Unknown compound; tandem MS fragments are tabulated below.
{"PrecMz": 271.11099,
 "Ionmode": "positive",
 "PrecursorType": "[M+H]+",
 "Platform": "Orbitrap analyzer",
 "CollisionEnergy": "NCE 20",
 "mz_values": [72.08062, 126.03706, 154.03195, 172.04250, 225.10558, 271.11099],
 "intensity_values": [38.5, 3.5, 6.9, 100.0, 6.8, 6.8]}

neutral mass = 270.1038
neutral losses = CH2O2 (formic acid (or H2O + CO)) to 225.10558
formula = C12H18N2O3S
rdbe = 5
smiles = CCCN(CC(=O)O)C(=O)c1ncsc1C(C)C
